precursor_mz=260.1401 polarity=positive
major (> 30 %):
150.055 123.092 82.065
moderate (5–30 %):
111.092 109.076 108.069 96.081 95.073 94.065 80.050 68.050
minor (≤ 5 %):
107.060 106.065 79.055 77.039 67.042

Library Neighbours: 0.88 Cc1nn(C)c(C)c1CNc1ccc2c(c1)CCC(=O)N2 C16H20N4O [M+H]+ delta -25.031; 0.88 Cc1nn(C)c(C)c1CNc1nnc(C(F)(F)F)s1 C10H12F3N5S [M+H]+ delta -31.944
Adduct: [M+H]+
Candidate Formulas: C9H20F3N3S (-0.7 ppm), C11H18FN3O3 (-1.5 ppm), C14H17N3O2 (+2.9 ppm); 12 CHNOPSFCl formulas within 10 ppm
Formula: C14H17N3O2
Groups: carboxylic acid; aniline nitrogen; benzene ring; pyrazole
Smiles: c1(C)nn(C)c(C)c1CNc1ccc(C(=O)O)cc1
Instrument: Bruker timsTOF Pro 2
Collision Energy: 40 eV
Ccs: 166.4
